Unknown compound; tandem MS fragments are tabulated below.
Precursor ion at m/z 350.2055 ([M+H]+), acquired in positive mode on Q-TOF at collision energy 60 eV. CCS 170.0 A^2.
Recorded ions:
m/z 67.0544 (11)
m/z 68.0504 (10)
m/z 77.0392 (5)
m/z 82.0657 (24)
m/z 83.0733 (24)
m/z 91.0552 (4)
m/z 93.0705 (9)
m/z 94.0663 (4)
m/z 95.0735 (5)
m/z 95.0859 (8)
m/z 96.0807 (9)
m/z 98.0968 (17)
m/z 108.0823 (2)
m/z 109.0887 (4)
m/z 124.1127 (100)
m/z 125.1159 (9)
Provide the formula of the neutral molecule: C16H26F3N3O2
Which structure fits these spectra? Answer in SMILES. CN1C2CCC1CC(N1CCN(C(=O)COCC(F)(F)F)CC1)C2
